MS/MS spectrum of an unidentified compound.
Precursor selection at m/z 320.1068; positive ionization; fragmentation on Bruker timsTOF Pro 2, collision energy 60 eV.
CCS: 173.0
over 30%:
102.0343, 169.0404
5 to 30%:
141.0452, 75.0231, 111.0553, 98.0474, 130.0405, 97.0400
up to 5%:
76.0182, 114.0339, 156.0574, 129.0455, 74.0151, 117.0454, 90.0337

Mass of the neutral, [M+H]+ basis: 320.1068 - 1.0073 = 319.0995 Da
Taking C15H17N3O3S from the 60 candidates at 10 ppm (+1.4 ppm error, RDBE 9).
Peak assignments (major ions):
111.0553 C5H7N2O+, loss of C10H11NO2S
102.0343 C7H4N+, loss of C8H14N2O3S
98.0474 C4H6N2O+, loss of C11H12NO2S
97.0400 C4H5N2O+, loss of C11H13NO2S
75.0231 C6H3+, loss of C9H15N3O3S
74.0151 C6H2+, loss of C9H16N3O3S
Assign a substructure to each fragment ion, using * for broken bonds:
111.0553 *CN(*)c1cc(C)on1
102.0343 *c1cccc(C#N)c1
98.0474 *N(*)c1cc(C)on1
97.0400 *N(*)c1cc(C)on1
Structure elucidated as Cc1cc(N(CC(C)C)S(=O)(=O)c2cccc(C#N)c2)no1; its formula is C15H17N3O3S.
